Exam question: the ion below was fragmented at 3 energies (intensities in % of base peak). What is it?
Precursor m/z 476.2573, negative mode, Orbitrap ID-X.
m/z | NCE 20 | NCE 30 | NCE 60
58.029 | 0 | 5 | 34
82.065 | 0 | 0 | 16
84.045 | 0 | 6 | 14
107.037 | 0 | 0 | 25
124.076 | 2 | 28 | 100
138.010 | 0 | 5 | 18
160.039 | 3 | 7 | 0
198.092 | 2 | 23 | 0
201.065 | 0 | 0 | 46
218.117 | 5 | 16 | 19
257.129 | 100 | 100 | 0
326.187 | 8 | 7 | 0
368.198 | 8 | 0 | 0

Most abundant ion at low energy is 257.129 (C15H17N2O2-); at high energy it is 124.076 (C7H10NO-).
Which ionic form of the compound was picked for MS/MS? [M-H]-. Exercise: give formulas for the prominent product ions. 257.129 C15H17N2O2-, 198.092 C13H12NO-, 124.076 C7H10NO-, 84.045 C4H6NO-, 82.065 C5H8N-, 58.029 C2H4NO-. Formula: C28H35N3O4. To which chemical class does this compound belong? Benzoic acids and derivatives. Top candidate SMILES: COc1ccc(C(=O)N(C2CCCC2)C2(C(=O)NCc3ccccc3)CCN(C(C)=O)CC2)cc1. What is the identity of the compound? 1-ACETYL-N-BENZYL-4-(N-CYCLOPENTYL4-METHOXYBENZAMIDO)PIPERIDINE-4-CARBOXAMIDE.
